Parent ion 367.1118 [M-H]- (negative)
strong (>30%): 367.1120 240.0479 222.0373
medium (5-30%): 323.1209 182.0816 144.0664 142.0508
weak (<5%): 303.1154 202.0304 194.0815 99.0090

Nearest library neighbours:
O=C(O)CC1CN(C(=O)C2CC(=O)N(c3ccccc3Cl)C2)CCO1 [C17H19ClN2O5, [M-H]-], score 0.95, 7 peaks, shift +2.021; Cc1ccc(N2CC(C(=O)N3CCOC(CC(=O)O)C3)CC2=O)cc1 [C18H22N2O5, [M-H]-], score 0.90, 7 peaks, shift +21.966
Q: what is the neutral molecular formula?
C17H18F2N2O5
What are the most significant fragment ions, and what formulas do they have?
222.0373 C11H6F2NO2-, 144.0664 C6H10NO3-, 142.0508 C6H8NO3-
Compound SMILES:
O=C(O)CC1CN(C(=O)C2CC(=O)N(c3ccc(F)cc3F)C2)CCO1
Instrument:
Bruker timsTOF Pro 2
Which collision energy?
20 eV
Collision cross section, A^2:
182.0
